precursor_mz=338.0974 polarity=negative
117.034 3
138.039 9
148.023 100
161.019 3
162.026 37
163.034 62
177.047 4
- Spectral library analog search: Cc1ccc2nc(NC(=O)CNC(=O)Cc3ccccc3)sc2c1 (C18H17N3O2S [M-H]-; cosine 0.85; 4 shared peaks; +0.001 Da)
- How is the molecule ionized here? [M-H]-
- Formula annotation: C18H17N3O2S
- Peak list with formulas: 163.034 C8H7N2S-; 162.026 C8H6N2S-; 148.023 C8H6NS-
- Can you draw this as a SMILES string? Cc1cccc2sc(NC(=O)CNC(=O)Cc3ccccc3)nc12
- Proper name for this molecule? N-{[(4-methyl-1,3-benzothiazol-2-yl)carbamoyl]methyl}-2-phenylacetamide
- MS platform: Bruker timsTOF Pro 2
- Energy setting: 60 eV
- CCS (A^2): 185.0
